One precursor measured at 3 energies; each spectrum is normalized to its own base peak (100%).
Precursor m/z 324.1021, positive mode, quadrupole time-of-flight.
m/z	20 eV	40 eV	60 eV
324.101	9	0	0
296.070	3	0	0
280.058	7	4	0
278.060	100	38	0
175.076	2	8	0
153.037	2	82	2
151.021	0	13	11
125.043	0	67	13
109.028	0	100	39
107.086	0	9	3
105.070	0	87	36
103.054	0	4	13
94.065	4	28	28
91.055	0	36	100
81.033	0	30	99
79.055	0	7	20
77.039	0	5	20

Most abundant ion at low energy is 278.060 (C12H12N3O3S+); at high energy it is 91.055 (C7H7+).
1. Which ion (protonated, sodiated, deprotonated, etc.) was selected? [M+H]+
2. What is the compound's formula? C14H17N3O4S
3. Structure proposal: c1cc(C)cc(S(=O)(=O)Nc2cc(C(=O)OCC)n[nH]2)c1C
4. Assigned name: ethyl 5-(2,5-dimethylbenzenesulfonamido)-1H-pyrazole-3-carboxylate
